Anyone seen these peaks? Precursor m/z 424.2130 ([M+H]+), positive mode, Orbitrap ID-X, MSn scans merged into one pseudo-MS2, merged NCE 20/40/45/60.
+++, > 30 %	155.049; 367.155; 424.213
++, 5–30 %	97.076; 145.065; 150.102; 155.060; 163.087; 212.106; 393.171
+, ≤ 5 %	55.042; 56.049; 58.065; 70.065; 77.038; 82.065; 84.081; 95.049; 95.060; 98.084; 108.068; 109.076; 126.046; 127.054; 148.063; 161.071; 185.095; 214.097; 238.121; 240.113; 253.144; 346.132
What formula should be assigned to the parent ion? C26H26N5O+. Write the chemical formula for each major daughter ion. 367.155 C23H19N4O+; 155.049 C11H7O+; 150.102 C8H12N3+. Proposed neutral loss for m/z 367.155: C3H7N. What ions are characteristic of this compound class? 77.038 = phenyl. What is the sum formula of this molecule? C26H25N5O. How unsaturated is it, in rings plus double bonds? 17. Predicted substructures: amide, tertiary amine, benzene ring, piperazine. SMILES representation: CN1CCN(c2ccc(-c3ccc(NC(=O)c4cccc5ccccc45)cc3)nn2)CC1.
